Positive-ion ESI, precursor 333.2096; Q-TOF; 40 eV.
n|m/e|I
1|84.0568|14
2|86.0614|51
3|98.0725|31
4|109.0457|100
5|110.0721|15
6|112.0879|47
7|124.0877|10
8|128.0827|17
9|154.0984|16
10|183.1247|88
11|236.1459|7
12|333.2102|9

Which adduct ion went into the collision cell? [M+H]+. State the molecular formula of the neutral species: C18H25FN4O. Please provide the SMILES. CCn1cnnc1C1CN(C(C)CCc2cccc(F)c2)CCO1.
